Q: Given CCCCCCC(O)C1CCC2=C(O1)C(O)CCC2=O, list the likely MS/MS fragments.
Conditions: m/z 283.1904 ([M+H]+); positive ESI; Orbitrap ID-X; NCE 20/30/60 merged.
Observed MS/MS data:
>30%	85.1011 [C6H13+], 135.0806 [C9H11O+], 153.0912 [C9H13O2+], 265.1802 [C16H25O3+]
5-30%	41.0385 [C3H5+], 43.0542 [C3H7+], 55.0177 [C3H3O+], 57.0698 [C4H9+], 67.0541 [C5H7+], 79.0540 [C6H7+], 81.0697 [C6H9+], 91.0540 [C7H7+], 93.0697 [C7H9+], 95.0489 [C6H7O+], 113.0961 [C7H13O+], 125.0596 [C7H9O2+], 137.0598 [C8H9O2+], 155.1433 [C10H19O+], 247.1698 [C16H23O2+], 283.1911 [C16H27O4+]
